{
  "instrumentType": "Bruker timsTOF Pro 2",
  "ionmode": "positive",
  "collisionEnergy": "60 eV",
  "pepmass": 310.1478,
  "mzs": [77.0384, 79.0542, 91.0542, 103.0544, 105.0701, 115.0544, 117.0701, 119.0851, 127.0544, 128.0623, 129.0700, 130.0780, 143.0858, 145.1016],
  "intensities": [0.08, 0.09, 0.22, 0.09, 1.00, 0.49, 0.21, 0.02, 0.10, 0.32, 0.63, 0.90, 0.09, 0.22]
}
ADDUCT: [M+H]+
NEUTRAL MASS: 309.1399
FORMULA: C16H23NO3S
SMILES: Cc1cc(C)cc(C2(C(=O)NCCCS(C)(=O)=O)CC2)c1
NAME: 1-(3,5-dimethylphenyl)-N-(3-methanesulfonylpropyl)cyclopropane-1-carboxamide
